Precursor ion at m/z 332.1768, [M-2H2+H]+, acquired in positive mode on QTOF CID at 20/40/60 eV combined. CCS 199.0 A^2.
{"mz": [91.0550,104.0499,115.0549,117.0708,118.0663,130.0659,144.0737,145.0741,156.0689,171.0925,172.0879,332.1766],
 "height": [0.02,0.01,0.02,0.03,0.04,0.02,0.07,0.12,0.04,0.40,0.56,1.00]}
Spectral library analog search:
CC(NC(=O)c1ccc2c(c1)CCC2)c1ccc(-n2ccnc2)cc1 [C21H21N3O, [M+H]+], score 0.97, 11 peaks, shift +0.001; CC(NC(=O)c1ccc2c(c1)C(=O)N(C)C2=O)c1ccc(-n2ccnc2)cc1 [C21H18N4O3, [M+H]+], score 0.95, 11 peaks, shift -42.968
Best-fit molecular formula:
C21H25N3O
Total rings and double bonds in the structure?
11
Tentative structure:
CCN(CC(=O)NCCc1ccccc1)C(C)c1ccc(C#N)cc1
